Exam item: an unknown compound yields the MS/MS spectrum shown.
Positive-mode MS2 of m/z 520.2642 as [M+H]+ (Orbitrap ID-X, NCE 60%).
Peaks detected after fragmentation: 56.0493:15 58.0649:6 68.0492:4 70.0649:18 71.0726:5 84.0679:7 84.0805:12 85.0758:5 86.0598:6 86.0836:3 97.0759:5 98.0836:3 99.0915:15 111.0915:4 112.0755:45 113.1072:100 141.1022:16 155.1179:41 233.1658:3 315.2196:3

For [M+H]+ the neutral molecule weighs 520.2642 - 1.0073 = 519.2569.
5 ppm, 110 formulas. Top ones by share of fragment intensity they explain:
C25H32F3N7O2 -0.1 ppm, 100%
C20H38N7O7P -0.2 ppm, 100%
C21H38ClN7O6 -0.6 ppm, 100%
The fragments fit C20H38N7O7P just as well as C25H32F3N7O2, but the true formula is C25H32F3N7O2 (-0.1 ppm, RDBE 12).
Sub-formulas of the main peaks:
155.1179 C8H15N2O+, loss of C17H18F3N5O
141.1022 C7H13N2O+, loss of C18H20F3N5O
113.1072 C6H13N2+, loss of C19H20F3N5O2
112.0755 C6H10NO+, loss of C19H23F3N6O
70.0649 C4H8N+, loss of C21H25F3N6O2
Fragment-to-structure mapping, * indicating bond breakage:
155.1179 *CCN1CCN(C(C)=O)CC1
141.1022 *CN1CCN(C(C)=O)CC1
113.1072 *CCN1CCN(*)CC1
112.0755 *CCN(CC*)C(C)=O
Compound: CC(=O)N1CCN(CCOc2ccc(C3CCN(C4=Nn5c(nnc5C(F)(F)F)CC4)CC3)cc2)CC1; Formula: C25H32F3N7O2
